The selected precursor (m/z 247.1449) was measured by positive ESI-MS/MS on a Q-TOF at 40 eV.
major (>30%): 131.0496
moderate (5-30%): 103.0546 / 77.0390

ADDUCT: [M+H]+
FORMULA: C14H18N2O2
SMILES: CNC(=O)CC(C)NCc1coc2ccccc12
